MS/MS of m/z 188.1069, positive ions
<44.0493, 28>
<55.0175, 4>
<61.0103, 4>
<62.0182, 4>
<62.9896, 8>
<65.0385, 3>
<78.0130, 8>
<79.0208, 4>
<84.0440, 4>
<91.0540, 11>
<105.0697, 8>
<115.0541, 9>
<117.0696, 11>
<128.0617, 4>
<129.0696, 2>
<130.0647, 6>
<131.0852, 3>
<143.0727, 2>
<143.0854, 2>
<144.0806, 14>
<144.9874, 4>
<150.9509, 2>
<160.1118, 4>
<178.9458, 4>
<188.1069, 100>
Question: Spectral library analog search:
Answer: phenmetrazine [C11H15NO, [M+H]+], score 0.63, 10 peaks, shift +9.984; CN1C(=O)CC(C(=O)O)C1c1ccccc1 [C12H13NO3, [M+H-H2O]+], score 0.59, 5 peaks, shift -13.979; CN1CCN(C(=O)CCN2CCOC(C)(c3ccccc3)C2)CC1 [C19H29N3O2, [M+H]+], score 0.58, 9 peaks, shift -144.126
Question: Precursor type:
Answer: [M+H-H2O]+
Question: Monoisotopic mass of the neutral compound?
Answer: 205.1103
Question: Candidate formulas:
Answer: C12H15NO2 (-0.4 ppm), C7H16ClN5 (+3.7 ppm), C5H15N7S (-3.8 ppm)
Question: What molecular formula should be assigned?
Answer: C12H15NO2
Question: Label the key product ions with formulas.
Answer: 144.0806 C10H10N+; 117.0696 C9H9+; 44.0493 C2H6N+
Question: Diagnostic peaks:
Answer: 91.0540 = benzyl/tropylium
Question: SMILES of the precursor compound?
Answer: O=C(O)C1CNCC(c2ccccc2)C1
Question: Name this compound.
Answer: 5-phenylpiperidine-3-carboxylic acid
Question: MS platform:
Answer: Orbitrap ID-X, MSn scans merged into one pseudo-MS2
Question: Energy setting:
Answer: merged NCE 20/40/45/60
